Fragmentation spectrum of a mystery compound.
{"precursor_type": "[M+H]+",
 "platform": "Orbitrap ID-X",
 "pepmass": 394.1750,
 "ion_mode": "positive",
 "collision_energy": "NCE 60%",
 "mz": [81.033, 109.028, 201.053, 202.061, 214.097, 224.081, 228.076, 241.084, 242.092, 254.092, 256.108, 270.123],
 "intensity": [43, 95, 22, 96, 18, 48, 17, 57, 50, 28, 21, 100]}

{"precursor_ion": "C22H24N3O4+", "formula": "C22H23N3O4", "class": "Diazines / Pyrimidines and pyrimidine derivatives", "smiles": "C=C(C)COc1ccc(-c2nc(N)ncc2Oc2ccccc2OCC)c(O)c1"}
